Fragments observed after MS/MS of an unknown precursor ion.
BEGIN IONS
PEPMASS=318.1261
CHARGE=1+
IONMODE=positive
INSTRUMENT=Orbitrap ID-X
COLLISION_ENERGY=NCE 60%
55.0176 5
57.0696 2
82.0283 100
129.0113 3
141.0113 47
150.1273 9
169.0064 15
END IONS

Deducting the [M+H]+ adduct from the precursor gives 318.1261 - 1.0073 = 317.1188 Da.
5 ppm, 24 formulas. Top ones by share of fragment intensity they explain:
C11H19F4N3OS +1.0 ppm, 66%
C9H16FN9OS +1.8 ppm, 92%
C15H21ClFNO3 -1.8 ppm, 92%
C16H19N3O2S -3.1 ppm, 100%
C9H16FN9OS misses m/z 169.0064; C16H19N3O2S gets it as C6H5N2O2S+.
Most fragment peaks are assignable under C16H19N3O2S, so it is kept (-3.1 ppm, RDBE 9).
Peak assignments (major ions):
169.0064 C6H5N2O2S+, loss of C10H15N
150.1273 C10H16N+, loss of C6H4N2O2S
141.0113 C5H5N2OS+, loss of C11H15NO
129.0113 C4H5N2OS+, loss of C12H15NO
Rough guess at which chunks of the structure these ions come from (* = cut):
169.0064 *C(=O)CSc1nccc(=O)[nH]1
150.1273 *Nc1ccc(C(C)(C)C)cc1
141.0113 *CSc1nccc(=O)[nH]1
129.0113 *Sc1nccc(=O)[nH]1
The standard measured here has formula C16H19N3O2S and structure CC(C)(C)c1ccc(NC(=O)CSc2nccc(=O)[nH]2)cc1.
